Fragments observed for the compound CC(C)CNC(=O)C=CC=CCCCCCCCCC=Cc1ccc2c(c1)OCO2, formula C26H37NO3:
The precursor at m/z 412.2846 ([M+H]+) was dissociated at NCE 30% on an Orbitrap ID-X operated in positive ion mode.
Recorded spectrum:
strong (>30%): 86.0963 135.0441 151.0755
medium (5-30%): 57.0699 123.0440 149.0597 161.0598 175.0757 177.0913 191.1069 275.2010 290.2480 311.2008 339.1956 412.2855
